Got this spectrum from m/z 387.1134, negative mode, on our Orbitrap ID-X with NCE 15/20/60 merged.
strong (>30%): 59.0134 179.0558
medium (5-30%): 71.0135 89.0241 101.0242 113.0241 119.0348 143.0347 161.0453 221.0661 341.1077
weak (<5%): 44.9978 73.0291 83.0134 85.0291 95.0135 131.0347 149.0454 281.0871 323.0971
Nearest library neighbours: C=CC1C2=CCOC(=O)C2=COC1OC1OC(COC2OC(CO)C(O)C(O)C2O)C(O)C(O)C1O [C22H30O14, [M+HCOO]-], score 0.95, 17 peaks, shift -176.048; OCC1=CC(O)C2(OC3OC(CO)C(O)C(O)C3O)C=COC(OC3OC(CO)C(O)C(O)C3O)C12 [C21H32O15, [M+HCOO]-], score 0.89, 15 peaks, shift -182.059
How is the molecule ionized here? [M+HCOO]-
Formula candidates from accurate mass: C10H18N10S2 (-1.6 ppm), C12H22O11 (-3.0 ppm), C12H18F4N4OS (+4.2 ppm), C22H15FN2O (-4.8 ppm); 38 CHNOPSFCl formulas within 5 ppm
Formula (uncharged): C12H22O11
What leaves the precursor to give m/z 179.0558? C7H12O7
